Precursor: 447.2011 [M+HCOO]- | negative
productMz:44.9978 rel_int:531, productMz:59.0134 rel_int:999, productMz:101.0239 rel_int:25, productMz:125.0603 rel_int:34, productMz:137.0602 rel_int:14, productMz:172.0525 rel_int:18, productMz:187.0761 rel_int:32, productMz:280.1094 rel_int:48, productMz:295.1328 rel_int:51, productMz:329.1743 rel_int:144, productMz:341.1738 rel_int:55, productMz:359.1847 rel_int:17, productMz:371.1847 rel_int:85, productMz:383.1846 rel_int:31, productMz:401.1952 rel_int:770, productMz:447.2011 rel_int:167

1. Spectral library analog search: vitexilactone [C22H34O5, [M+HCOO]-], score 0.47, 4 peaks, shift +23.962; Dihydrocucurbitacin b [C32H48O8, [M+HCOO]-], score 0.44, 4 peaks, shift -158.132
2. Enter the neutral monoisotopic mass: 402.2042
3. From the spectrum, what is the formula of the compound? C23H30O6
4. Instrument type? Orbitrap ID-X
5. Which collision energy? stepped or merged NCE 15/20/60
